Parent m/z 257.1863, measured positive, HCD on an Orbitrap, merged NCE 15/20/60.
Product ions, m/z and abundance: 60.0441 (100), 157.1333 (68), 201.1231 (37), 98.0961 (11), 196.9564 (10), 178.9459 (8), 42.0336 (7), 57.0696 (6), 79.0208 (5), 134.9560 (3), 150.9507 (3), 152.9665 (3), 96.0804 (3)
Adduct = [M+H]+
Formula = C13H24N2O3
Smiles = CC(C)(C)OC(=O)N1CCC2(CC1)CC(N)CO2
